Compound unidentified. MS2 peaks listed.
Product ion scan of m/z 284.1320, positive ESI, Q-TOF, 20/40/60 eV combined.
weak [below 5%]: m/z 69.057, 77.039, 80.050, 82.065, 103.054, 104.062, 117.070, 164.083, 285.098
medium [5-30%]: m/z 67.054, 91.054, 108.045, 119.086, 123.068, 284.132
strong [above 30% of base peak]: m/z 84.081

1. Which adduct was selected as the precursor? [M+H]+
2. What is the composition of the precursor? C14H22NO3S+
3. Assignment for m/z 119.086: C9H11+
4. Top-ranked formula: C14H21NO3S
5. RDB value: 5
6. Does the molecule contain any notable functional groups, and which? sulfonamide; benzene ring
7. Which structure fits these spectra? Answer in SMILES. Cc1cc(C)c(S(=O)(=O)NCC2CCCO2)c(C)c1
